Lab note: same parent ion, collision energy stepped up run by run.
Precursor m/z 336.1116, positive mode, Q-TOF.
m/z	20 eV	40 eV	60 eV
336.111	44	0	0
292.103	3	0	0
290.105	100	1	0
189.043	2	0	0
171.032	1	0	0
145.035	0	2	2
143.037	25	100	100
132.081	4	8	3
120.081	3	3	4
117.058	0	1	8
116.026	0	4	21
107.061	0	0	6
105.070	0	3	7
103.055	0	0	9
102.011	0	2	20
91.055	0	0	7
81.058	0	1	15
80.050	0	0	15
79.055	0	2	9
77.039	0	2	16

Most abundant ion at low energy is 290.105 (C15H17ClN3O+); at high energy it is 143.037 (C6H8ClN2+).
- Adduct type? [M+H]+
- Interpreted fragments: 290.105 C15H17ClN3O+; 143.037 C6H8ClN2+; 80.050 C5H6N+; 77.039 C6H5+
- Identify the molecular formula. C16H18ClN3O3
- Can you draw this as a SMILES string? O=C(O)C(Cc1ccccc1)NC(=O)Cn1nc(C)c(Cl)c1C
